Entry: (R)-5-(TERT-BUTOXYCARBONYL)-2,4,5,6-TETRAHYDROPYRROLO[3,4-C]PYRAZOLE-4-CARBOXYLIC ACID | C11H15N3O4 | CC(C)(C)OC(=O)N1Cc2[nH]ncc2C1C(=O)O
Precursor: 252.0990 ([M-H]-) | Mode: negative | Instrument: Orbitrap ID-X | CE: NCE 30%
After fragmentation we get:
106.0404 999 C5H4N3-
73.0652 278 C4H9O-
152.0456 108 C6H6N3O2-
134.0352 65 C6H4N3O-
57.0339 60 C3H5O-
252.0981 58 C11H14N3O4-
108.0561 30 C5H6N3-
208.1075 24 C10H14N3O2-
107.0242 24 C5H3N2O-
